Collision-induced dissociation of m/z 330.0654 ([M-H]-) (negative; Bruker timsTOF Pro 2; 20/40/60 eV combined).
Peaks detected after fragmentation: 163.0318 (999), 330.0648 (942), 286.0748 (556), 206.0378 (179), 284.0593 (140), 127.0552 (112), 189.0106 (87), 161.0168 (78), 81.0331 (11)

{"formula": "C16H14ClN3O3", "name": "2-(3-{4-chloro-1H,1aH,6H,6aH-cyclopropa[a]indene-1-amido}-1H-pyrazol-1-yl)acetic acid", "smiles": "O=C(O)Cn1ccc(NC(=O)C2C3Cc4cc(Cl)ccc4C32)n1"}
